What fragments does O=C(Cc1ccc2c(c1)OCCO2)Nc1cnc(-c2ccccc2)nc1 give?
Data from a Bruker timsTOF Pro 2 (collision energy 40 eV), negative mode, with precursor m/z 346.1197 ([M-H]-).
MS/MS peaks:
121.029	100	C7H5O2-
170.073	52	C10H8N3-
93.035	14	C6H5O-
143.061	4
346.119	4	C20H16N3O3-
196.052	3	C11H6N3O-
